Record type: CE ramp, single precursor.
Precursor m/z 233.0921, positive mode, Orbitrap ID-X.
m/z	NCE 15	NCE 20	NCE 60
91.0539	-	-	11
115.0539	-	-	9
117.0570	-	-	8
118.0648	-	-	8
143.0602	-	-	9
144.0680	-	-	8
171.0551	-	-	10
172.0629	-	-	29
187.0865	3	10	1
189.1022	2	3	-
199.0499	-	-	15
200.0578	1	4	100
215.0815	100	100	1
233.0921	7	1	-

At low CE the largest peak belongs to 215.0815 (C12H11N2O2+); by high CE, 200.0578 (C11H8N2O2+) is largest.
adduct: [M+H]+
fragments: 215.0815 C12H11N2O2+, 200.0578 C11H8N2O2+, 199.0499 C11H7N2O2+, 187.0865 C11H11N2O+, 172.0629 C10H8N2O+, 171.0551 C10H7N2O+, 91.0539 C7H7+
formula: C12H12N2O3
smiles: n1(C)cc(C(=O)O)c(-c2ccccc2OC)n1
